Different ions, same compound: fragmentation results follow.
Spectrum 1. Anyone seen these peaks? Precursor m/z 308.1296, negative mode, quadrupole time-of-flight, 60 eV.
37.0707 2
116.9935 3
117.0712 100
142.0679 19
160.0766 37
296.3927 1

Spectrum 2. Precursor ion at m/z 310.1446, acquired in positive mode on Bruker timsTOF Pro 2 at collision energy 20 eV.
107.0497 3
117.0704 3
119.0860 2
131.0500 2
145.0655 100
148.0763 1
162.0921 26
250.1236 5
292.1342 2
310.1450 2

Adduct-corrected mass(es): 309.1369 from 308.1296 as [M-H]-; 309.1373 from 310.1446 as [M+H]+.
Q: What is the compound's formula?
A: C19H19NO3
Q: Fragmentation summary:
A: from the [M+H]+ precursor, 250.1236 C17H16NO+; 162.0921 C10H12NO+; 145.0655 C10H9O+
Q: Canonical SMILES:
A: O=C(O)CC(NC(=O)c1cccc2c1CCC2)c1ccccc1
Q: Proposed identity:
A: 3-[(2,3-dihydro-1H-inden-4-yl)formamido]-3-phenylpropanoic acid
